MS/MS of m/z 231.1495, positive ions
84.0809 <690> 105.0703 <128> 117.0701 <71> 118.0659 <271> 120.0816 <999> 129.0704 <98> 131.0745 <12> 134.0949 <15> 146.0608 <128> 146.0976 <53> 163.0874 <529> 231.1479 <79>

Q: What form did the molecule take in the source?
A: [M+H-H2O]+
Q: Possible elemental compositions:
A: C14H20N2O2 (+1.3 ppm), C11H21FN2O3 (-3.4 ppm), C12H25O3P (-5.4 ppm), C13H25ClO2 (-6.1 ppm); 7 CHNOPSFCl formulas within 10 ppm
Q: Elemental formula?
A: C14H20N2O2
Q: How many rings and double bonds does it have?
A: 6
Q: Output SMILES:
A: CC1CC(NC(=O)NCc2cccc(CO)c2)C1
Q: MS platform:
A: Bruker timsTOF Pro 2
Q: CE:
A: 20 eV
Q: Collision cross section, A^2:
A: 154.3
